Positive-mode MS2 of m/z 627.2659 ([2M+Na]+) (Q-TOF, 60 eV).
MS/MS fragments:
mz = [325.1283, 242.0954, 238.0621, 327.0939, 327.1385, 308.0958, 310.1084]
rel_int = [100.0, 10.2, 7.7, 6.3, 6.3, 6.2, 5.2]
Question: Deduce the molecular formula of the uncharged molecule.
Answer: C15H18N4O3
